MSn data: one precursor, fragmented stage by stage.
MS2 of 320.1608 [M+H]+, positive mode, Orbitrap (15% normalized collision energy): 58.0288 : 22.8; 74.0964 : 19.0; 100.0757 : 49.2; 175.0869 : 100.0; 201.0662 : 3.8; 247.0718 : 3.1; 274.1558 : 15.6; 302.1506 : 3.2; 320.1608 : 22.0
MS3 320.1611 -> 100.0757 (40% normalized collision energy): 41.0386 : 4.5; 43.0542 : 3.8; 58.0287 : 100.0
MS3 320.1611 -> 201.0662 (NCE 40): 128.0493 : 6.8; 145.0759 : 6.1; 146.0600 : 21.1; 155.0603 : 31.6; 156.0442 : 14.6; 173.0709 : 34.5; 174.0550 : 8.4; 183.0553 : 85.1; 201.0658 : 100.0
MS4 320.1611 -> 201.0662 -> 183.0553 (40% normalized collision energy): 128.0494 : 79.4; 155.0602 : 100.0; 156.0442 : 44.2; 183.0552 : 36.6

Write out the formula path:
C16H22N3O4+ -(C11H12N2O3)-> C5H10NO+
C16H22N3O4+ -(C5H13NO2)-> C11H9N2O2+ -(H2O)-> C11H7N2O+
MolecularFormula: C16H21N3O4. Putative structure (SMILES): CC(C)N(C)C(=O)NC(Cc1c[nH]c2ccc(O)cc12)C(=O)O.
